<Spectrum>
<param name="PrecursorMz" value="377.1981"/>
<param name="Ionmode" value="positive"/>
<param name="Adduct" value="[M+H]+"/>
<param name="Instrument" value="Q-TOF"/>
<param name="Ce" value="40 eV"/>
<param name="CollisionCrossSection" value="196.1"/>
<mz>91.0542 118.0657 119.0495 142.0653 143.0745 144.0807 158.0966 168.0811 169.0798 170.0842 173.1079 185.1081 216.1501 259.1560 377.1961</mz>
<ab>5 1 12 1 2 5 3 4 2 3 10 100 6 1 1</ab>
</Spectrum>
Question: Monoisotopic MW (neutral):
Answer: 376.1899
Question: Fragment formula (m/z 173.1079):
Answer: C11H13N2+
Question: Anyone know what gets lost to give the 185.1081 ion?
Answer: C10H12N2O2
Question: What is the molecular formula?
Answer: C22H24N4O2
Question: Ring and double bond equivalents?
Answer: 13
Question: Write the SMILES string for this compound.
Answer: c1cccc(-n2nc(C)c(CN(C)C(=O)NC3COc4ccccc43)c2C)c1
